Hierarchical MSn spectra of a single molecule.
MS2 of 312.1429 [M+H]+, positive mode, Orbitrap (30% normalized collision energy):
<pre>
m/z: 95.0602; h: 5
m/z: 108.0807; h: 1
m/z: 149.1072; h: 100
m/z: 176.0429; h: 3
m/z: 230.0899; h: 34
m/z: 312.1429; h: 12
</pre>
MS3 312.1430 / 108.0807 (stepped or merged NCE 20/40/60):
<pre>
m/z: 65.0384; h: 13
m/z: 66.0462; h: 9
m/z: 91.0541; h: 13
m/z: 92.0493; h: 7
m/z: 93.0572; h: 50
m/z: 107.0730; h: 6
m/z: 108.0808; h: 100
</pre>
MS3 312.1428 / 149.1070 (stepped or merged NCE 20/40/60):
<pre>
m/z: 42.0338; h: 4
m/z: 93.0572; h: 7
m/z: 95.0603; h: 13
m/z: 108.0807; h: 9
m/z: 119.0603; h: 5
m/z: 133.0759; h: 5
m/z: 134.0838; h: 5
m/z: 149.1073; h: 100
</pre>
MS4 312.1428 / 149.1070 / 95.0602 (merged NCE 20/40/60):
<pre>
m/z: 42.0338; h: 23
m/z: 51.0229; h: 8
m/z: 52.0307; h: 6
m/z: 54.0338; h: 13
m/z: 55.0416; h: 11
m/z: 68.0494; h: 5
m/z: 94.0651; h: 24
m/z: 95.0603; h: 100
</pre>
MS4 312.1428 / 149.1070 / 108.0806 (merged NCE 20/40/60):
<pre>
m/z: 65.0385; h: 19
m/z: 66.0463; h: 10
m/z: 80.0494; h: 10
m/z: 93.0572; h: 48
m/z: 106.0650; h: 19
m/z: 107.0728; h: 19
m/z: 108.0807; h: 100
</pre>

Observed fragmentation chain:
C14H17F3N5+, minus C7H7F3N4 gives C7H10N+
C14H17F3N5+, minus C5H4F3N3 gives C9H13N2+, minus C4H6 gives C5H7N2+
C14H17F3N5+, minus C5H4F3N3 gives C9H13N2+, minus C2H3N gives C7H10N+
Composition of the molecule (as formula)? C14H16F3N5. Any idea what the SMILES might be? Cn1cc(C2CCCCN2c2cc(C(F)(F)F)ncn2)cn1.
